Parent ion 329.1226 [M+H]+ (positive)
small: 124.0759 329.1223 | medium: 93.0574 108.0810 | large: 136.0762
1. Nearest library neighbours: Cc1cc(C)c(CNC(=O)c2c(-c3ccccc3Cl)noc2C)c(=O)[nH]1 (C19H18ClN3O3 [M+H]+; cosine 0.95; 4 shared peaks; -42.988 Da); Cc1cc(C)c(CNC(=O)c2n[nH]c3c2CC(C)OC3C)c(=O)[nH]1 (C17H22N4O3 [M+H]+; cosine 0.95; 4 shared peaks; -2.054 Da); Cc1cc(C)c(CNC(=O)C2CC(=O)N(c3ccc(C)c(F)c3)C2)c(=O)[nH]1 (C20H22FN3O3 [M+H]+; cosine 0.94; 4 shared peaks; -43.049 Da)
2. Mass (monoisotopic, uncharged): 328.1147
3. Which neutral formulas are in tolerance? C14H15F3N4O2 (+1.9 ppm), C11H19ClF6N2 (+3.7 ppm), C13H19F3O6 (+5.9 ppm), C11H16N6O6 (+6.7 ppm), C9H13F5N8 (-9.2 ppm); 60 CHNOPSFCl formulas within 10 ppm
4. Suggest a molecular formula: C14H15F3N4O2
5. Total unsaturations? 8
6. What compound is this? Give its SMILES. Cc1cc(C)c(CNC(=O)Cn2ccc(C(F)(F)F)n2)c(=O)[nH]1
7. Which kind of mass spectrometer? Bruker timsTOF Pro 2
8. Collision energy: stepped 20/40/60 eV
9. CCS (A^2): 169.9
